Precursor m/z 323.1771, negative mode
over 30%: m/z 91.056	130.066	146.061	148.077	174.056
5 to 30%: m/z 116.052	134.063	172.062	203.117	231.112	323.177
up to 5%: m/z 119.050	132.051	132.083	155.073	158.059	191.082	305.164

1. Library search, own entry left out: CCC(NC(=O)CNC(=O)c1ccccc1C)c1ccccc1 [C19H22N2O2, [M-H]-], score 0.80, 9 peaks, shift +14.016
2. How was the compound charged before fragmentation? [M-H]-
3. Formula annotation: C20H24N2O2
4. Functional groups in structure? amide, benzene ring
5. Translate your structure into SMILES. Cc1cccc(C(=O)NCC(=O)NC(C)CCc2ccccc2)c1
6. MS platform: Bruker timsTOF Pro 2
7. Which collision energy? 40 eV
8. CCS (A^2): 184.1
